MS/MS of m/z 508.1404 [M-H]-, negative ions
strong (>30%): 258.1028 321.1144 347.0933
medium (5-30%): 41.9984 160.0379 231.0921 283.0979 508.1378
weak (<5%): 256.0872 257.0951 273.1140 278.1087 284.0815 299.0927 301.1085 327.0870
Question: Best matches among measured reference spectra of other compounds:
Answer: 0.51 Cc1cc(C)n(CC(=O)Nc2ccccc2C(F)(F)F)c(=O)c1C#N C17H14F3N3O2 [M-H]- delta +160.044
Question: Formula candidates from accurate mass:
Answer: C26H19F4N5O2 (+0.4 ppm), C21H33FNO6PS2 (+1.1 ppm), C23H21ClFN9O2 (-2.8 ppm); 199 CHNOPSFCl formulas within 5 ppm
Question: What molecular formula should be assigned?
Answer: C26H19F4N5O2
Question: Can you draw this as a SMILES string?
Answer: Cc1cnc(-c2ccc(-c3ccc(NC(=O)Nc4cccc(C(F)(F)F)c4)cc3F)c3c2C(=O)NC3)[nH]1
Question: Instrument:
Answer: Orbitrap ID-X, MSn scans merged into one pseudo-MS2
Question: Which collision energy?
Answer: stepped or merged NCE 15/20/40/60
